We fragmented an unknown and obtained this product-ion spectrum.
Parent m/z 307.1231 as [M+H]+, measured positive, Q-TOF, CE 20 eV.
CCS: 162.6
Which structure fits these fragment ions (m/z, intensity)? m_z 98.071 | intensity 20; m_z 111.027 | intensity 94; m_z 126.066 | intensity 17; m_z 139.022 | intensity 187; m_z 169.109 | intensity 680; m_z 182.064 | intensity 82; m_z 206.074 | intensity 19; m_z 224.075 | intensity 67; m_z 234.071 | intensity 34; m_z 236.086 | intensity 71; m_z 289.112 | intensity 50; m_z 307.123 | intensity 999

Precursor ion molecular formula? C14H19N4O2S+. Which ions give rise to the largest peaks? 289.112 C14H17N4OS+, 224.075 C11H14NO2S+, 182.064 C9H12NOS+, 169.109 C7H13N4O+, 139.022 C7H7OS+, 111.027 C6H7S+. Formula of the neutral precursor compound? C14H18N4O2S. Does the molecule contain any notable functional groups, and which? amide, morpholine, thiophene. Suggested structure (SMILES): Cc1n[nH]c(C2CN(C(=O)Cc3ccc(C)s3)CCO2)n1.
